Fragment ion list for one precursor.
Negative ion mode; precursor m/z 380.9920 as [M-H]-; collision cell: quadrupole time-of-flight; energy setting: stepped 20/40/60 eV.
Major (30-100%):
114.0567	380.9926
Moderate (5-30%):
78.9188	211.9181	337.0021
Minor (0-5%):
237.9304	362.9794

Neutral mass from [M-H]-: 380.9920 + 1.0073 = 381.9993 Da.
Allowing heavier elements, C15H15BrN2O3S fits at +1.6 ppm (RDBE 9).
Top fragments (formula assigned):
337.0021 C14H14BrN2OS-, loss of carbon dioxide (CO2)
211.9181 C7H3BrNS-, loss of C8H11NO3
114.0567 C5H8NO2-, loss of C10H6BrNOS
78.9188 Br-, loss of C15H14N2O3S; bromide
Which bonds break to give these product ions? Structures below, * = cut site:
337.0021 *C1CCCN1C(=O)CCc1nc2cc(Br)ccc2s1
211.9181 *c1nc2cc(Br)ccc2s1
114.0567 *N1CCCC1C(=O)O
It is (2R)-1-[3-(5-bromo-1,3-benzothiazol-2-yl)propanoyl]pyrrolidine-2-carboxylic acid, C15H15BrN2O3S; SMILES string O=C(O)C1CCCN1C(=O)CCc1nc2cc(Br)ccc2s1.
